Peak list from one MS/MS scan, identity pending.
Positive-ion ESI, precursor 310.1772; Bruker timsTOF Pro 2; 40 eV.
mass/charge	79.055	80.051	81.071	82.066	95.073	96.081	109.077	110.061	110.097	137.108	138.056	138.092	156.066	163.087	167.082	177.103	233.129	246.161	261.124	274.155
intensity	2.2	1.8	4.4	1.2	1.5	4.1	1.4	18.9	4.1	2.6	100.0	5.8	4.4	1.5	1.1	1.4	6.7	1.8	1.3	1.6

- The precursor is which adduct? [M+H]+
- Elemental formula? C15H23N3O4
- Annotation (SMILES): CCCc1nc(C(=O)N2CCCC(O)(CC(=O)NC)C2)co1
